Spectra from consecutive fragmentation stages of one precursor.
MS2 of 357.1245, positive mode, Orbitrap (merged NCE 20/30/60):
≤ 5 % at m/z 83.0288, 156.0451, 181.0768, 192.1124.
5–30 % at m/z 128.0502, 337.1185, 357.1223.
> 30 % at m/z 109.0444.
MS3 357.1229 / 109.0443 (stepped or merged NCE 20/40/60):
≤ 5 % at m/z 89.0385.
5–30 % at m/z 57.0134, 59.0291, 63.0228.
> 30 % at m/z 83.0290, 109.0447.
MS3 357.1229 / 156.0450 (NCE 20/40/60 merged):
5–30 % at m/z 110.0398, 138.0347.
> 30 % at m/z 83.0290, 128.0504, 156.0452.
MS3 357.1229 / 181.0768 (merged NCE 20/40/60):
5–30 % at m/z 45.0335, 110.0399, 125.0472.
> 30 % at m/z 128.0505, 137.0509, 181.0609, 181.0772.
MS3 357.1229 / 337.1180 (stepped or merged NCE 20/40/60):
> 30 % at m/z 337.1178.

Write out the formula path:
C19H18FN2O4+, minus C12H12N2O4 gives C7H6F+
C19H18FN2O4+, minus FH gives C19H17N2O4+
Question: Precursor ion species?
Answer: [M+H]+
Question: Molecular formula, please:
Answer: C19H17FN2O4
Question: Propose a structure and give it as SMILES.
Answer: Cn1cc(OCc2ccc(F)cc2)c(=O)cc1C(=O)NCc1ccco1
